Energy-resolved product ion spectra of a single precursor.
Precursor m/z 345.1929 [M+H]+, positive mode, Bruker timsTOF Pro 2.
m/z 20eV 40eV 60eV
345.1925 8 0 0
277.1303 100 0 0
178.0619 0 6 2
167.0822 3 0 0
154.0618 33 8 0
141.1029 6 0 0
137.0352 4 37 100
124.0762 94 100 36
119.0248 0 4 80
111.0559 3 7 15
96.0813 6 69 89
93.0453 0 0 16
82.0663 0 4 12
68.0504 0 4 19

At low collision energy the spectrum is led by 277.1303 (C13H17N4O3+); at high energy, 137.0352 (C6H5N2O2+) takes over.
{"fragments": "277.1303 C13H17N4O3+, 154.0618 C6H8N3O2+, 137.0352 C6H5N2O2+, 124.0762 C7H10NO+, 119.0248 C6H3N2O+, 111.0559 C5H7N2O+, 96.0813 C6H10N+, 93.0453 C5H5N2+", "formula": "C18H24N4O3", "smiles": "O=C(Nc1ccc(OC2CCCC2)nc1)NC1CC(=O)N(C2CC2)C1", "name": "1-[6-(cyclopentyloxy)pyridin-3-yl]-3-(1-cyclopropyl-5-oxopyrrolidin-3-yl)urea"}
